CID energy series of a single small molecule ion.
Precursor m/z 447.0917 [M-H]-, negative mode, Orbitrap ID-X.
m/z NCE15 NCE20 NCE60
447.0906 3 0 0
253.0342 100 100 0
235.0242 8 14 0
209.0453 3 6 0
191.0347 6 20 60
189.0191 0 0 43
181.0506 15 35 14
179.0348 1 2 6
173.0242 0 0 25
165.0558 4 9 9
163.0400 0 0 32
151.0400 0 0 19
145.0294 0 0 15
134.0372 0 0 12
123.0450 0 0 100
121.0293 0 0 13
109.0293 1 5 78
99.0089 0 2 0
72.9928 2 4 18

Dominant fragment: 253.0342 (C11H9O7-) at low energy, 123.0450 (C7H7O2-) at high energy.
Major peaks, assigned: 253.0342 C11H9O7-; 235.0242 C11H7O6-; 191.0347 C10H7O4-; 189.0191 C10H5O4-; 181.0506 C9H9O4-; 173.0242 C10H5O3-; 163.0400 C9H7O3-; 151.0400 C8H7O3-
Molecular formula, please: C21H20O11
So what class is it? Cinnamic acids and derivatives / Hydroxycinnamic acids and derivatives
Compound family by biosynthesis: Shikimates and Phenylpropanoids / Phenylpropanoids (C6-C3)
What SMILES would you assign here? COc1ccc(C=CC(=O)OC(C(=O)O)C(O)(Cc2ccc(O)c(O)c2)C(=O)O)cc1O
Chemical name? Cimicifugic acid B
